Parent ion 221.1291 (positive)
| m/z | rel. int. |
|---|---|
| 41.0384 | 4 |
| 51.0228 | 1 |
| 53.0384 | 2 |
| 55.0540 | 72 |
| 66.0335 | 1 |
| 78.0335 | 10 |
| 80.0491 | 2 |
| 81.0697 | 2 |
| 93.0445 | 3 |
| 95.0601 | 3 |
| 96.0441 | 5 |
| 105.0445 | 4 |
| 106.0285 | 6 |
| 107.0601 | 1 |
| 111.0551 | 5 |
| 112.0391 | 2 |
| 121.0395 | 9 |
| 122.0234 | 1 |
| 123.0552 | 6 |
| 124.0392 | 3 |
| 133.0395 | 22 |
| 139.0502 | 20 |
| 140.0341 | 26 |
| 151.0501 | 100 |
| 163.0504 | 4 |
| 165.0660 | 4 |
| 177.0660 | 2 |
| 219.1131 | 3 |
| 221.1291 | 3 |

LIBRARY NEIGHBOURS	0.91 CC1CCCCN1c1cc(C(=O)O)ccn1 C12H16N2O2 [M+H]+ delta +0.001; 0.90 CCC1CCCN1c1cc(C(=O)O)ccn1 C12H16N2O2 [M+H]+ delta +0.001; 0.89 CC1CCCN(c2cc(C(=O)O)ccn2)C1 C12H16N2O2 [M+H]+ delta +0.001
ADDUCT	[M+H]+
FORMULA	C12H16N2O2
FRAGMENTS	151.0501 C7H7N2O2+, 139.0502 C6H7N2O2+, 133.0395 C7H5N2O+, 78.0335 C5H4N+, 55.0540 C4H7+
SMILES	O=C(O)c1ccc(N2CCCCCC2)nc1
INSTRUMENT	Orbitrap ID-X
COLLISION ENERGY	NCE 60
